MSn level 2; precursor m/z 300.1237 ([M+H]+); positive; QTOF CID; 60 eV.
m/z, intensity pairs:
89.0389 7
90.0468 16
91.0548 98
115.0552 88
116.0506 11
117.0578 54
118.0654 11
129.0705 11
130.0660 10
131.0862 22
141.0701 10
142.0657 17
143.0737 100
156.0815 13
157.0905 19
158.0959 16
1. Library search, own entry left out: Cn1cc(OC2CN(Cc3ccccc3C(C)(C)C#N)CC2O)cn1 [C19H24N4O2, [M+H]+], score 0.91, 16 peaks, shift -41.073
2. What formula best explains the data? C17H17NO4
3. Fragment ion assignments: 158.0959 C11H12N+; 157.0905 C11H11N+; 143.0737 C10H9N+; 142.0657 C10H8N+; 131.0862 C10H11+; 115.0552 C9H7+; 91.0548 C7H7+; 90.0468 C7H6+
4. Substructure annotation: alcohol; nitrile; benzene ring
5. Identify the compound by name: 2-[2-({[6-(hydroxymethyl)-4-oxo-4H-pyran-3-yl]oxy}methyl)phenyl]-2-methylpropanenitrile
6. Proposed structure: CC(C)(C#N)c1ccccc1COc1coc(CO)cc1=O
